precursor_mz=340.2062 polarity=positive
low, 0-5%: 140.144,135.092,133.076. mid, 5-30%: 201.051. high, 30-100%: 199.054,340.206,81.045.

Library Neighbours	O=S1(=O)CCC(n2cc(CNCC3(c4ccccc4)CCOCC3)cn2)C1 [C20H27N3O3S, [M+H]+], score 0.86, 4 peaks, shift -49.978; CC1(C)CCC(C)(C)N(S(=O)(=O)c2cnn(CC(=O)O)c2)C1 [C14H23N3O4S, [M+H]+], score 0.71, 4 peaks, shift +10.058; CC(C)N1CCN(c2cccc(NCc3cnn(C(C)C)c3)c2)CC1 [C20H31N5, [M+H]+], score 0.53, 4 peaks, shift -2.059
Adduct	[M+H]+
Candidate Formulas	C25H25N (+0.7 ppm), C15H23F2N7 (+1.8 ppm), C17H29N3O2S (+2.6 ppm), C15H31FNO4P (+4.3 ppm), C15H28F3N3S (+9.8 ppm); 28 CHNOPSFCl formulas within 10 ppm
Formula	C17H29N3O2S
Groups	sulfone, tertiary amine, pyrrolidine, pyrazole
Smiles	C1(n2cc(CN3CCCC3CC(C)(C)C)cn2)CCS(=O)(=O)C1
Instrument	Bruker timsTOF Pro 2
Collision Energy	20/40/60 eV combined
Ccs	182.0
